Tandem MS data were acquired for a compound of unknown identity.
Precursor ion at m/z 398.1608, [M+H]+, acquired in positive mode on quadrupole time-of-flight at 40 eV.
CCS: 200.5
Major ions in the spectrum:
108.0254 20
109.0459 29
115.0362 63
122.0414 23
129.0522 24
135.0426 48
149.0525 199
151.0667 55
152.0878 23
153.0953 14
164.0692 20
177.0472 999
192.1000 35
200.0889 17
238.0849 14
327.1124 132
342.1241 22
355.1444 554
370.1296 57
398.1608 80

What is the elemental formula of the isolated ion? C18H20F4N5O+
Which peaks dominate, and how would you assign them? 370.1296 C16H16F4N5O+, 192.1000 C9H13F3N+, 135.0426 C6H6F3+
Neutral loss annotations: C2H4 (ethylene) to 370.1296
Which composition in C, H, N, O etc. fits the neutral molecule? C18H19F4N5O
double_bond_equivalents: 10
Functional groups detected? amide; benzene ring; piperidine; trifluoromethyl; aryl fluoride
Connectivity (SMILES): C1N(C(=O)c2ccc(-n3nnnc3C)cc2F)CCC(C(F)(F)F)C12CCC2
